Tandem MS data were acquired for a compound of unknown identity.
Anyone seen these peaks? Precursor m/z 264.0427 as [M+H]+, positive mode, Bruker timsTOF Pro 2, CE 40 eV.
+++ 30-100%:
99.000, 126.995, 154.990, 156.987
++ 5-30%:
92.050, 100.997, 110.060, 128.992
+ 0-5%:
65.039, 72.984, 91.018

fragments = 154.990 C7H4ClO2+; 126.995 C6H4ClO+; 99.000 C5H4Cl+
formula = C13H10ClNO3
groups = ester, phenol, benzene ring, pyridine, aryl chloride
smiles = O=C(OCc1ccccn1)c1ccc(O)c(Cl)c1
